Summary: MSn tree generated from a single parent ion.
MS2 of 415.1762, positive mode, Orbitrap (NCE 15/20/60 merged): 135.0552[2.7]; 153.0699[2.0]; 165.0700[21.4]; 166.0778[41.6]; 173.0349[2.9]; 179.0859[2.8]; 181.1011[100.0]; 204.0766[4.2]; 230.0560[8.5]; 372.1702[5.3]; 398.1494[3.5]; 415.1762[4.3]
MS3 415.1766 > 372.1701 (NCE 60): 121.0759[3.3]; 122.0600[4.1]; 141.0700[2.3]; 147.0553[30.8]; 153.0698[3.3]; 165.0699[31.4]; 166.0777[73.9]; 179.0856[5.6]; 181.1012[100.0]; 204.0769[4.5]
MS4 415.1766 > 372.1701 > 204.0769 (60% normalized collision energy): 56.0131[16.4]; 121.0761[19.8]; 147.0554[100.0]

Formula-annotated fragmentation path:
C24H23N4O3+ -(CHNO)-> C23H22N3O2+ -(C13H12)-> C10H10N3O2+
Q: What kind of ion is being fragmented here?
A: [M+H]+
Q: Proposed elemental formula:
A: C24H22N4O3
Q: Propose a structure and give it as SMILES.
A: c1ccc(N2C(=O)CNC2=O)cc1NC(=O)NCc1cccc(-c2ccc(C)cc2)c1
